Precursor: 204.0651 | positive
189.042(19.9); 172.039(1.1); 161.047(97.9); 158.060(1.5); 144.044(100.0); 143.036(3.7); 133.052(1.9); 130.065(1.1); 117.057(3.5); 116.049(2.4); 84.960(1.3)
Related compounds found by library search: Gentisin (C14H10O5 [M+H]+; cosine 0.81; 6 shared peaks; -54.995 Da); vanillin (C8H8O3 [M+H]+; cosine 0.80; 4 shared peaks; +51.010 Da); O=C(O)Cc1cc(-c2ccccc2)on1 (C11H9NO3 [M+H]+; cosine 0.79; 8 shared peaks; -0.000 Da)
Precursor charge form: [M+H]+
Neutral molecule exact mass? 203.0582
Candidate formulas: C9H11F2NS (-1.0 ppm), C11H9NO3 (-2.1 ppm), C6H10ClN5O (+2.1 ppm), C5H10N5O2P (+3.0 ppm), C6H9F4NO2 (+4.3 ppm)
What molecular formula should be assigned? C11H9NO3
Which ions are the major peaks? 189.042 C10H7NO3+, 161.047 C9H7NO2+, 144.044 C9H6NO+, 143.036 C9H5NO+, 117.057 C8H7N+
Which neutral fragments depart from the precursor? CH3 (a methyl radical) to 189.042
Give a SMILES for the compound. COc1ccc(C(=O)O)c2cnccc12
Title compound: 5-methoxyisoquinoline-8-carboxylic acid
Which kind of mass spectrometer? Orbitrap ID-X
Energy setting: NCE 60%
